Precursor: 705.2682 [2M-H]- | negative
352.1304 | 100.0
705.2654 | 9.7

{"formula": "C19H19N3O4", "precursor_ion": "C38H37N6O8-", "instrument": "Bruker timsTOF Pro 2", "collision_energy": "20 eV", "ccs": "248.9"}
